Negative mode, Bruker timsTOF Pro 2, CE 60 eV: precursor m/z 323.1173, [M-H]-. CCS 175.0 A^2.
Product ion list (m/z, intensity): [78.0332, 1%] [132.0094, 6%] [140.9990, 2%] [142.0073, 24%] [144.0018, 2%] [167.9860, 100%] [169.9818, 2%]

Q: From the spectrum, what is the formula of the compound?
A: C16H21ClN2O3
Q: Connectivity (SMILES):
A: c1cc(Cl)c(OC(C)C)c(NC(=O)C2CCCC(=O)N2C)c1
